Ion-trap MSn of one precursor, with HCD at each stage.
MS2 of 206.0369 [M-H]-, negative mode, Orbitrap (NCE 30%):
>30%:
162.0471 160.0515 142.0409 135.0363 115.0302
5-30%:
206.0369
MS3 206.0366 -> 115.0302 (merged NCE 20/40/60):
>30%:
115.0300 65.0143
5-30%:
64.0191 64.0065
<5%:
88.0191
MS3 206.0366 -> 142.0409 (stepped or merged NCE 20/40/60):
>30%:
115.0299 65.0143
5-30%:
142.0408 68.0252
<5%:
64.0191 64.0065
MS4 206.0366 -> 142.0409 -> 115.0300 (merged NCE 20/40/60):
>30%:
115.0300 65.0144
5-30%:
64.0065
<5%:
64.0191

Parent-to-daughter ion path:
C9H5FN3O2- -(CHFO2)-> C8H4N3- -(CHN)-> C7H3N2-
Q: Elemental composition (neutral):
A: C9H6FN3O2
Q: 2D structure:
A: O=C(O)c1ccc(-n2cncn2)c(F)c1
Q: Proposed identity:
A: 3-fluoro-4-(1H-1,2,4-triazol-1-yl)benzoic acid
